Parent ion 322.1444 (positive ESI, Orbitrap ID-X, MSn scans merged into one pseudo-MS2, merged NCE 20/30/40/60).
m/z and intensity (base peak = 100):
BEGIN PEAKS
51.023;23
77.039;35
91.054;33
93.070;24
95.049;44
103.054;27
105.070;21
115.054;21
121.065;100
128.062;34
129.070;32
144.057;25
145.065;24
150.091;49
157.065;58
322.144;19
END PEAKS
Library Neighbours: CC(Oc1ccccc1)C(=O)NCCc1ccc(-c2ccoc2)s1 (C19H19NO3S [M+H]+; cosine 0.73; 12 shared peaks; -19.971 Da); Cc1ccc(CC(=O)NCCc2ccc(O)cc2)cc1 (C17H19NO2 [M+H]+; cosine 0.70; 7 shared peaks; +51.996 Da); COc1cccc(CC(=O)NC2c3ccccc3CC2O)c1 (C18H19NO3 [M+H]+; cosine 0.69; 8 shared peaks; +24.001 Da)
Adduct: [M+H]+
Formula: C20H19NO3
Diagnostic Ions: 91.054 = benzyl/tropylium, 77.039 = phenyl
Groups: amide, phenol, benzene ring
Smiles: O=C(COc1ccc2ccccc2c1)NCCc1cccc(O)c1
Name: N-[2-(3-hydroxyphenyl)ethyl]-2-(naphthalen-2-yloxy)acetamide
